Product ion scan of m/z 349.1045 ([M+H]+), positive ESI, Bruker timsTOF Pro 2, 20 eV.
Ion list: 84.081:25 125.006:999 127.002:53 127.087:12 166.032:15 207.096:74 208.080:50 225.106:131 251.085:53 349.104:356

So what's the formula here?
C17H20N2O2S2
Annotated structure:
c1(C)ccc(C(=O)NC2CCN(C(=O)Cc3cccs3)CC2)s1
